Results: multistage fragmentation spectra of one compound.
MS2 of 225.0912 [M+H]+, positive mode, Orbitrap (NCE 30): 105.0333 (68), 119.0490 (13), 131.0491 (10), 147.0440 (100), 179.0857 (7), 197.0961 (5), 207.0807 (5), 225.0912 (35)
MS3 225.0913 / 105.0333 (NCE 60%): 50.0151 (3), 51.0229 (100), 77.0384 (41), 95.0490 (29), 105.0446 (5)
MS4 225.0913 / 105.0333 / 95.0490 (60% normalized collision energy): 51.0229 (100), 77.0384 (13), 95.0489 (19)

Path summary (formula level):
C15H13O2+, minus C8H8O gives C7H5O+
- Composition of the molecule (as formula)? C15H12O2
- Which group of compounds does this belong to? Chalcones and dihydrochalcones
- Structure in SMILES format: c1cc(O)ccc1C=CC(=O)c1ccccc1
- Structure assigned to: 4-Hydroxychalcone
